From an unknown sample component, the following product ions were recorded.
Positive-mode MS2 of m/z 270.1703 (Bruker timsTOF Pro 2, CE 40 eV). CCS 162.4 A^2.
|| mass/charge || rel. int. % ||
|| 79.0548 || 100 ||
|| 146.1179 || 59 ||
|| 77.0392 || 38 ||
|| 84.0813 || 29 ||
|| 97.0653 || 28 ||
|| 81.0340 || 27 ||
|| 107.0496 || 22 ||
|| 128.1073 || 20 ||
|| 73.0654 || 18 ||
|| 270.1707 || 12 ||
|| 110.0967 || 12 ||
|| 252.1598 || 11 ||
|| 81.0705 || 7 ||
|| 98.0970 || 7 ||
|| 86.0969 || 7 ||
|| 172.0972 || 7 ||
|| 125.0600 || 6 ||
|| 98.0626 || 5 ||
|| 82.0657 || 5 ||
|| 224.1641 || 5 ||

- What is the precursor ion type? [M+H]+
- Formula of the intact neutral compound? C14H23NO4
- Connectivity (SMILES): CC1(C)CN(C(=O)C2CC3CCC2O3)CC(CO)O1
